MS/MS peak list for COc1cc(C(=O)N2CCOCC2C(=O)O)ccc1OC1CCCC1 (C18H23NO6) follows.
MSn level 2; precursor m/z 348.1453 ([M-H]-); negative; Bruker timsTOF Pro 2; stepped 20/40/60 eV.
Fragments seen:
strong (>30%): 235.098 [C13H15O4-]
medium (5-30%): 348.145 [C18H22NO6-] 191.107 [C12H15O2-] 122.037 [C7H6O2-] 107.013 176.084 [C11H12O2-]
weak (<5%): 166.027
Collision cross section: 188.5
